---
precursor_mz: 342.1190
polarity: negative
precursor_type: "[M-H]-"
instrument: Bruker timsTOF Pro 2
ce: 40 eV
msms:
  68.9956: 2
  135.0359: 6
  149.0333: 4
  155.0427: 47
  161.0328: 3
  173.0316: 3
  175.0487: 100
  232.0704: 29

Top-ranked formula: C14H16F3N5O2. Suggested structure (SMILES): CN(Cc1c[nH]cn1)C(=O)Cn1nc(C(F)(F)F)c2c1CCOC2.
